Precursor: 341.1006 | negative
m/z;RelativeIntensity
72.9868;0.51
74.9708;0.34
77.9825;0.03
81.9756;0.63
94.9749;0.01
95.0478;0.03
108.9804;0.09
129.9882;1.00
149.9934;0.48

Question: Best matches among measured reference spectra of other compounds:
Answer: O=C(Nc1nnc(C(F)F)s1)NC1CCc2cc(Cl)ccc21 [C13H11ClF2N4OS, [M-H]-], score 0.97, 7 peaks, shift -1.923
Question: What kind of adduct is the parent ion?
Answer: [M-H]-
Question: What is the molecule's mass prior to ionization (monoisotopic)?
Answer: 342.1074
Question: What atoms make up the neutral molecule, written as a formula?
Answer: C13H16F2N6OS
Question: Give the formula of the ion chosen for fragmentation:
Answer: C13H15F2N6OS-
Question: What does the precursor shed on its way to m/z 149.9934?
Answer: C10H13N3O
Question: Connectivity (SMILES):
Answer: Cc1c(NC(=O)Nc2nnc(C(F)F)s2)cnn1C1CCCC1
Question: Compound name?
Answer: 3-(1-cyclopentyl-5-methyl-1H-pyrazol-4-yl)-1-[5-(difluoromethyl)-1,3,4-thiadiazol-2-yl]urea
Question: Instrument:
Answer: Bruker timsTOF Pro 2
Question: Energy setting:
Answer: 60 eV
Question: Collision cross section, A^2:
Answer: 184.8
